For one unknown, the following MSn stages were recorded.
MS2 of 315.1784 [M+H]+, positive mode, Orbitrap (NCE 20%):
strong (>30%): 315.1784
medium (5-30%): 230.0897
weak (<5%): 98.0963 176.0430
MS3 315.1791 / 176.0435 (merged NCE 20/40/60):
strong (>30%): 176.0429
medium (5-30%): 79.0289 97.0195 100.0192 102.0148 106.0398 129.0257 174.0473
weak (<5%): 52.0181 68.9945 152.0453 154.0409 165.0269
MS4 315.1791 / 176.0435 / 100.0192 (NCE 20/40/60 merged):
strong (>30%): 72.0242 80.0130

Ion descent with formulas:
C15H22F3N4+, minus C9H17N gives C6H5F3N3+
- Composition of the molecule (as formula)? C15H21F3N4
- SMILES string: FC(F)(F)c1ccnc(N2CCC(N3CCCCC3)CC2)n1
